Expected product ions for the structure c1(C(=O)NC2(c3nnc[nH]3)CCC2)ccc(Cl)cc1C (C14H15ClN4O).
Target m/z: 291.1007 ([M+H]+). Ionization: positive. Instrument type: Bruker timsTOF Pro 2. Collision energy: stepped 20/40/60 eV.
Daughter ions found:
78.0347 21
89.0392 119
99.0001 66
107.0484 21
122.0719 288
125.0158 567
153.0111 999
291.1015 51
CCS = 169.2
